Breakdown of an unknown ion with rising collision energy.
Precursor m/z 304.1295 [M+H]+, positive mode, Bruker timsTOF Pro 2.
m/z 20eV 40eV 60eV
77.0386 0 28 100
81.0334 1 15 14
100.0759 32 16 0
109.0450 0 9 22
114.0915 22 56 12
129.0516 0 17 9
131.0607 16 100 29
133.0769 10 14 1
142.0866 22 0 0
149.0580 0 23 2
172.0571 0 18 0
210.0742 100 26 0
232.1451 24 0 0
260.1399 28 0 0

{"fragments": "260.1399 C14H18N3O2+, 232.1451 C13H18N3O+, 142.0866 C7H12NO2+, 133.0769 C8H9N2+, 131.0607 C8H7N2+, 129.0516 C4H7N3O2+, 114.0915 C6H12NO+, 100.0759 C5H10NO+", "formula": "C15H17N3O4", "smiles": "CC1CN(C(=O)Cn2c(-c3ccccc3)noc2=O)CCO1", "name": "4-[2-(2-methylmorpholin-4-yl)-2-oxoethyl]-3-phenyl-4,5-dihydro-1,2,4-oxadiazol-5-one"}
